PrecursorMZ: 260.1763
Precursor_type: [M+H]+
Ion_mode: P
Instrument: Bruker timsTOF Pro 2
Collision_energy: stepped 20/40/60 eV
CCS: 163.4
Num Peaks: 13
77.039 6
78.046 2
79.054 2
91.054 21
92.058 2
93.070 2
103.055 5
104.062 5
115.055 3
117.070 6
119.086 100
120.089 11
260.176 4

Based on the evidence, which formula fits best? C15H21N3O. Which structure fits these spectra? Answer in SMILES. CCCCc1nnc(NCc2c(C)cccc2C)o1.
